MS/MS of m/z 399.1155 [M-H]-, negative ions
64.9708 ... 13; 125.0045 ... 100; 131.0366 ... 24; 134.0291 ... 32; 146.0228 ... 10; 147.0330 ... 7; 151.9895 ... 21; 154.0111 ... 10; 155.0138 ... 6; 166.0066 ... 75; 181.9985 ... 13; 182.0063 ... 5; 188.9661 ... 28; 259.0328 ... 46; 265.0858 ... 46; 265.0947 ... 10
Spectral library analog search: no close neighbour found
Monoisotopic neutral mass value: 400.1224
Possible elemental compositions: C18H25ClN2O4S (+1.1 ppm), C13H20ClF3N6O3 (-2.4 ppm), C22H17ClN6 (+6.1 ppm), C11H25ClF3N4O4P (-6.6 ppm); 177 CHNOPSFCl formulas within 10 ppm
Proposed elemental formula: C18H25ClN2O4S
Formula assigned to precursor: C18H24ClN2O4S-
Substructures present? amide; sulfonamide; benzene ring; pyrrolidine; aryl chloride
Enter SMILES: O=C(COC1CCCCC1)Nc1ccc(Cl)c(S(=O)(=O)N2CCCC2)c1
Instrument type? Bruker timsTOF Pro 2
Energy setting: 60 eV
Collision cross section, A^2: 195.2
